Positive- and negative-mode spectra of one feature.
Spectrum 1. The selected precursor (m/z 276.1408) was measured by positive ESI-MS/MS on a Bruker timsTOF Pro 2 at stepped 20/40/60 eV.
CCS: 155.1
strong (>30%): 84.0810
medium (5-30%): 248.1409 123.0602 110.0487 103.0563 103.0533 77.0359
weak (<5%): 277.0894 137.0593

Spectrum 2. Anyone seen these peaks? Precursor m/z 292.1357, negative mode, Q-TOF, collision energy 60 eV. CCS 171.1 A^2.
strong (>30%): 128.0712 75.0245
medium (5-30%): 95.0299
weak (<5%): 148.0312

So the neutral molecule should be 293.1441 from 276.1408 as [M+H-H2O]+; 293.1430 from 292.1357 as [M-H]-.
Which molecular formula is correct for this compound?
C16H20FNO3
What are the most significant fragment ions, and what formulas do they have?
from the [M-H]- precursor, 128.0712 C6H10NO2-; 95.0299 C6H4F-; 75.0245 C6H3-
Compound:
1-[3-(2-fluorophenyl)butanoyl]piperidine-2-carboxylic acid
Connectivity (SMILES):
CC(CC(=O)N1CCCCC1C(=O)O)c1ccccc1F
